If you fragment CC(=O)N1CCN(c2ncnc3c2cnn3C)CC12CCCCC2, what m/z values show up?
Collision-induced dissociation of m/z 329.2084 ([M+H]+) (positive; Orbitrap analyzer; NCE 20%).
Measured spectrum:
[
#1 m/z 86.0595; i 34; annotation C4H8NO+
#2 m/z 235.1303; i 78; annotation C10H15N6O+
#3 m/z 244.1557; i 124; annotation C13H18N5+
#4 m/z 329.2084; i 1000; annotation C17H25N6O+
]
